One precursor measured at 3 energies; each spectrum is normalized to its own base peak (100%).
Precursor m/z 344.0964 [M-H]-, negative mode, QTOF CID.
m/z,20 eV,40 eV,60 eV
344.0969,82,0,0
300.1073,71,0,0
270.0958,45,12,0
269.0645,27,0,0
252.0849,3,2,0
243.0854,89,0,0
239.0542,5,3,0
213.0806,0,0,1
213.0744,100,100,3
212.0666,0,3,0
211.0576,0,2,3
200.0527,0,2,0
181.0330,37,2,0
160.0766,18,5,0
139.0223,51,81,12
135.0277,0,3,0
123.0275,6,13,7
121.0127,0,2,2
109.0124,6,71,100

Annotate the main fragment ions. 300.1073 C17H18NO2S-, 270.0958 C16H16NOS-, 269.0645 C16H13O2S-, 181.0330 C9H9O2S-, 160.0766 C10H10NO-, 139.0223 C7H7OS-, 123.0275 C7H7S-, 109.0124 C6H5S-
Determine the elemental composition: C18H19NO4S
Report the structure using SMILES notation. Cc1ccc(CN(CC(=O)O)C(=O)c2cc3c(s2)CCOC3)cc1
What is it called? 2-{N-[(4-methylphenyl)methyl]-1-{4H,6H,7H-thieno[3,2-c]pyran-2-yl}formamido}acetic acid
